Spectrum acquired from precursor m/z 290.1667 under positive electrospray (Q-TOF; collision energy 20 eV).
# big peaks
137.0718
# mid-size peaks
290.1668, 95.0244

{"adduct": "[M+H]+", "formula": "C16H20FN3O", "groups": "amide, benzene ring, pyrazole, aryl fluoride", "smiles": "O=C(c1ccn(C(C)C)n1)N(CC)c1cccc(C)c1F"}
